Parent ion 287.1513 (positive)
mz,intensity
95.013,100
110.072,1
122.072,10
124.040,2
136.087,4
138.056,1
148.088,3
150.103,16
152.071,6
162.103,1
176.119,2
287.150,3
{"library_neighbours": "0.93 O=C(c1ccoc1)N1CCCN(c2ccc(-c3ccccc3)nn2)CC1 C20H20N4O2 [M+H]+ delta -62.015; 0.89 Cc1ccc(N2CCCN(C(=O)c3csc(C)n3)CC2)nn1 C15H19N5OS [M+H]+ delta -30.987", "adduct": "[M+H]+", "formula": "C15H18N4O2", "fragments": "150.103 C8H12N3+, 122.072 C6H8N3+, 95.013 C5H3O2+", "smiles": "c1cc(C)nnc1N1CCCN(C(=O)c2ccoc2)CC1", "instrument": "Bruker timsTOF Pro 2", "collision_energy": "40 eV", "ccs": "159.7"}
